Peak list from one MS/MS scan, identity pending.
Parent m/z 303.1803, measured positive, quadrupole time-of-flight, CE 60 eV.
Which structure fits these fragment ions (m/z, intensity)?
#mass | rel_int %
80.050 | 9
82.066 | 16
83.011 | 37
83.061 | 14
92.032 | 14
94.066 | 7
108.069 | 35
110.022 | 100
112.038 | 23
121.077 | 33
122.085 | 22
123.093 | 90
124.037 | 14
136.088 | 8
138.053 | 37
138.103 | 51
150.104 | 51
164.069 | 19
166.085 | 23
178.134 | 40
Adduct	[M+H]+
Neutral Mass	302.1718
Fragments	150.104 C8H12N3+, 123.093 C7H11N2+, 110.022 C3H3F3N+
Formula	C14H21F3N4
Rdbe	5
Groups	tertiary amine, aniline nitrogen, pyrrolidine, pyrimidine, trifluoromethyl
Smiles	CCc1nc(C)cc(NCC2CCN(CC(F)(F)F)C2)n1
